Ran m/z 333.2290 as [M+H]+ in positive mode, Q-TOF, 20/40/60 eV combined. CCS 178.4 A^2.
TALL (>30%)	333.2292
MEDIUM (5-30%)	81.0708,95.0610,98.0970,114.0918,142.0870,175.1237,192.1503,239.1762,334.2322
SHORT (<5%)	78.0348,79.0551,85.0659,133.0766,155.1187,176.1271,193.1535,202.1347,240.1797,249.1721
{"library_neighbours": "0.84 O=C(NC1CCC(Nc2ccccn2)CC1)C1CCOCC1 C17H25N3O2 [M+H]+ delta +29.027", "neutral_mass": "332.2212", "formula": "C18H28N4O2", "groups": "amide, pyridine", "smiles": "CC(C)(C)C(=O)NCC(=O)NC1CCC(Nc2ccccn2)CC1", "name": "2,2-dimethyl-N-({[(1r,4r)-4-[(pyridin-2-yl)amino]cyclohexyl]carbamoyl}methyl)propanamide"}
